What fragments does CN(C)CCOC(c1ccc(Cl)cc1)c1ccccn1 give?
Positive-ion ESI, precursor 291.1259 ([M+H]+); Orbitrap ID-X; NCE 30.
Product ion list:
72.0806 (7, C4H10N+), 167.0728 (39, C12H9N+), 202.0416 (100, C12H9ClN+), 246.0673 (2, C14H13ClNO+)
